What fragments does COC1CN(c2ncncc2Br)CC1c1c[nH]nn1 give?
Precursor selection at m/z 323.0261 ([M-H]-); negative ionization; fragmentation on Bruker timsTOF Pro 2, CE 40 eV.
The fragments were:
strong (>30%): 78.9182 [Br-]
medium (5-30%): 123.0444 156.0568 [C9H6N3-] 211.0731 [C10H7N6-]
weak (<5%): 118.0410 [C6H4N3-] 142.0385
Collision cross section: 181.7
